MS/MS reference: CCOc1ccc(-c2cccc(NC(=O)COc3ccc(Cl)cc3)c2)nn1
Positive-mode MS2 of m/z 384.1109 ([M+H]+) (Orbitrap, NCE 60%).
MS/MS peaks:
# m/z | rel_int | annotation
113.0150 | 4 | C6H6Cl+
141.0100 | 6 | C7H6ClO+
160.0627 | 2 | 
186.0787 | 6 | 
187.0738 | 17 | C10H9N3O+
188.0815 | 3 | C10H10N3O+
200.0816 | 10 | C11H10N3O+
215.1052 | 4 | C12H13N3O+
228.0765 | 100 | C12H10N3O2+
242.0924 | 2 | C13H12N3O2+
256.1078 | 22 | C14H14N3O2+
